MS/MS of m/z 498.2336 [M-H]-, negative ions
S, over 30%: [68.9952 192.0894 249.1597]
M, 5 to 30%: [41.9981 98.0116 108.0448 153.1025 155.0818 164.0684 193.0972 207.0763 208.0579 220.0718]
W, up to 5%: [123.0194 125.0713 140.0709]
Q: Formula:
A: C23H32F3N5O4
Q: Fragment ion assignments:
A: 249.1597 C14H21N2O2-, 220.0718 C10H10N3O3-, 108.0448 C6H6NO-, 68.9952 CF3-, 41.9981 CNO-
Q: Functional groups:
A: amide, lactam, nitrile, piperidine, pyrrolidine, trifluoromethyl
Q: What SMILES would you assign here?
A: CC(C)(C)C(NC(=O)C(F)(F)F)C(=O)N1CC2C(C1C(=O)NC(C#N)CC1CCNC1=O)C2(C)C
Q: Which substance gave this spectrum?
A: Nirmatrelvir
Q: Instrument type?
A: Orbitrap ID-X
Q: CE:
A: NCE 60%
